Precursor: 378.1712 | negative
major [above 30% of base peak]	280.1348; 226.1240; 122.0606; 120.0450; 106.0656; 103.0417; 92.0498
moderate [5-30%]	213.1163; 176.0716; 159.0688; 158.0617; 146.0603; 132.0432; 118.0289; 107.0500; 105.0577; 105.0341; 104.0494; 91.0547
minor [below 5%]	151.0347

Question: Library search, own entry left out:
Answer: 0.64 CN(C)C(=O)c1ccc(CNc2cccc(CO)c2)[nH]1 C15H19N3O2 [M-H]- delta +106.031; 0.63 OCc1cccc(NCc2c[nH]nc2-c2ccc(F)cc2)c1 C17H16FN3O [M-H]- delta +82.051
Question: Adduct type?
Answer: [M-H]-
Question: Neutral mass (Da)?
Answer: 379.1784
Question: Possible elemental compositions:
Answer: C23H25NO4 (+0.3 ppm), C18H28F3NO2S (-2.1 ppm), C17H26N5O3P (+3.0 ppm); 68 CHNOPSFCl formulas within 10 ppm
Question: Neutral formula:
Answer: C23H25NO4
Question: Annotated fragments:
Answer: 122.0606 C7H8NO-, 120.0450 C7H6NO-, 92.0498 C6H6N-
Question: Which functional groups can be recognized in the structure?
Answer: carboxylic acid; amide; benzene ring
Question: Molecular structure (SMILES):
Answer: O=C(Nc1cccc(COCCc2ccccc2)c1)C1CC2(C1)CC2C(=O)O
Question: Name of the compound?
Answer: 5-({3-[(2-phenylethoxy)methyl]phenyl}carbamoyl)spiro[2.3]hexane-1-carboxylic acid
Question: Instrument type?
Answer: Bruker timsTOF Pro 2
Question: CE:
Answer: 60 eV
Question: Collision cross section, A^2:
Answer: 203.8
